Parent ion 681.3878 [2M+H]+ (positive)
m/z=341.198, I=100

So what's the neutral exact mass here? 340.1899
Neutral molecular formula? C19H24N4O2
What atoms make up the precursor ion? C38H49N8O4+
Fragment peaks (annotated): 341.198 C19H25N4O2+
Instrument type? Bruker timsTOF Pro 2
Collision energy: 20 eV
Collision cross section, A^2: 253.7
